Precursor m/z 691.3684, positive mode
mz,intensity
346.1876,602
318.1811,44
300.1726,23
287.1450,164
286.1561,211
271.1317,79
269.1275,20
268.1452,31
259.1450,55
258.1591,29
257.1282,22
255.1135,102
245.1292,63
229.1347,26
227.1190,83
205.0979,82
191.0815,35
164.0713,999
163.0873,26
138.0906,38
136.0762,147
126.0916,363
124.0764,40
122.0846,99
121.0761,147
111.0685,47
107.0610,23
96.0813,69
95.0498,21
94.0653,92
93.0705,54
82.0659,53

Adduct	[2M+H]+
Formula	C17H23N5O3
Precursor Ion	C34H47N10O6+
Rdbe	9
Groups	amide; methoxy; pyridine; pyrrolidine
Smiles	C(C)(C)c1cc(C(=O)N2CC(OC)C(c3cn(C)nn3)C2)cc(O)n1
Instrument	Bruker timsTOF Pro 2
Collision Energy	60 eV
Ccs	268.8
